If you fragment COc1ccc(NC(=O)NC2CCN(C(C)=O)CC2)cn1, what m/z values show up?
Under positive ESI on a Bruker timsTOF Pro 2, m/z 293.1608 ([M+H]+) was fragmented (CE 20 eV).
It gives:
productMz=84.0819 | intensity=6 | assignment=C5H10N+ / productMz=110.0483 | intensity=4 | assignment=C5H6N2O+ / productMz=125.0716 | intensity=100 | assignment=C6H9N2O+ / productMz=126.0919 | intensity=14 | assignment=C7H12NO+ / productMz=127.0879 | intensity=14 | assignment=C6H11N2O+ / productMz=143.1186 | intensity=19 | assignment=C7H15N2O+ / productMz=151.0509 | intensity=44 | assignment=C7H7N2O2+ / productMz=169.0977 | intensity=27 | assignment=C8H13N2O2+ / productMz=293.1617 | intensity=39 | assignment=C14H21N4O3+
Collision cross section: 170.4
